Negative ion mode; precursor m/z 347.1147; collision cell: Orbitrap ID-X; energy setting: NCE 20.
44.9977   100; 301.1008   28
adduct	[M+HCOO]-
neutral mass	302.1168
formula	C18H14N4O
precursor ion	C19H15N4O3-
rdbe	14
groups	amide, nitrile, benzene ring, imidazole
smiles	N#Cc1cccc(C(=O)N2CC(n3cnc4ccccc43)C2)c1
